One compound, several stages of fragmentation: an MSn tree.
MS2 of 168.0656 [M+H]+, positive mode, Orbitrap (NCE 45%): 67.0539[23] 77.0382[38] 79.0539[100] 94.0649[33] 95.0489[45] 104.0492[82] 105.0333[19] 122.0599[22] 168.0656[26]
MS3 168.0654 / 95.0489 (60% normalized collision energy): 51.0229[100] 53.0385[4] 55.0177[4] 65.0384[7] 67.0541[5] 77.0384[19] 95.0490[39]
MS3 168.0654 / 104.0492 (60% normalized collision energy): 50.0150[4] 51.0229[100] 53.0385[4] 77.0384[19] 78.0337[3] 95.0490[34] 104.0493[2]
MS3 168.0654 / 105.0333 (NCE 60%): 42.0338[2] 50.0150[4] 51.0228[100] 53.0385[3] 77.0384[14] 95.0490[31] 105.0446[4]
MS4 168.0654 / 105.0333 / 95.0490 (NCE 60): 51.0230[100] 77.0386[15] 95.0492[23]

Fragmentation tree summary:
C8H10NO3+, minus CH4O3 gives C7H6N+
C8H10NO3+, minus CH5NO2 gives C7H5O+
- Determine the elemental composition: C8H9NO3
- Structure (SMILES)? CCc1cc(C(=O)O)cc(=O)[nH]1
